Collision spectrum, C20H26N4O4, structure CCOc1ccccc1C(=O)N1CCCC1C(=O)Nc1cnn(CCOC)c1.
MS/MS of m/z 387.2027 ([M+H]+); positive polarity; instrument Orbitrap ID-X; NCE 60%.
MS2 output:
55.0176;4% C3H3O+ | 91.0539;7% C7H7+ | 93.0695;17% C7H9+ | 103.0538;11% C8H7+
121.0282;55% C7H5O2+ | 121.0643;100% C8H9O+ | 131.0487;20% C9H7O+ | 149.0593;34% C9H9O2+
